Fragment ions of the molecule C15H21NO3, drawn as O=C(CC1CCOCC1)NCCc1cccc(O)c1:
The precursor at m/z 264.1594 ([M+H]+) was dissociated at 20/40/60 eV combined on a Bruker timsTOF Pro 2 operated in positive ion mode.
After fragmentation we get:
strong (>30%): 121.0653 138.0920 83.0499 77.0394
medium (5-30%): 264.1602 103.0546 91.0547 93.0704 127.0759 246.1495
weak (<5%): 164.0713 81.0707 79.0550
Collision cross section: 161.5
